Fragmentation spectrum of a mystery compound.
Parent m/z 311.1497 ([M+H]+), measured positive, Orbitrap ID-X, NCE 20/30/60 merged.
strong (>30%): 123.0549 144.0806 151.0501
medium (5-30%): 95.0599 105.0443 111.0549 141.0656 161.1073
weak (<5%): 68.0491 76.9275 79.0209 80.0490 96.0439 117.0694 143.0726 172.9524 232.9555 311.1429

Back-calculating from [M+H]+, 311.1497 - 1.0073 yields a neutral mass of 310.1424 Da.
5 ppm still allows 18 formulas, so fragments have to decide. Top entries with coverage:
C17H18N4O2 -1.8 ppm, 98%
C8H20FN8O2P -2.1 ppm, 61%
C9H20ClFN8O -2.7 ppm, 57%
C10H15FN10O +3.2 ppm, 58%
C10H18N10S -4.0 ppm, 58%
Formula C17H18N4O2 matches the most product ion signal (-1.8 ppm, 11 rings plus double bonds).
Which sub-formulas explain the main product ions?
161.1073 C10H13N2+, loss of C7H6N2O2
151.0501 C7H7N2O2+, loss of C10H12N2
144.0806 C10H10N+, loss of C7H9N3O2
123.0549 C6H7N2O+, loss of C11H12N2O
95.0599 C5H7N2+, loss of C12H12N2O2
Bond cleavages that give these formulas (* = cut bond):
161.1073 *NCCc1c[nH]c2ccccc12
151.0501 *C(=O)Cn1nc(C)ccc1=O
144.0806 *CCc1c[nH]c2ccccc12
123.0549 *Cn1nc(C)ccc1=O
Answer: C17H18N4O2, Cc1ccc(=O)n(CC(=O)NCCc2c[nH]c3ccccc23)n1
